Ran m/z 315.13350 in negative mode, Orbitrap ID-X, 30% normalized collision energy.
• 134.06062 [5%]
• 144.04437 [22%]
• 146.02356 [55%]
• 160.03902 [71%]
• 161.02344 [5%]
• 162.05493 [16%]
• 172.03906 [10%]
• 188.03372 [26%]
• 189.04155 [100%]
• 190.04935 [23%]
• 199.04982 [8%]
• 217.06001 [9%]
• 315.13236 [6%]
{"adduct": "[M-H]-", "neutral_mass": "316.1423", "formula": "C17H20N2O4", "groups": "benzene ring", "smiles": "n1(CC2COC3(CCCCC3)O2)[nH]c(=O)c2ccccc2c1=O"}
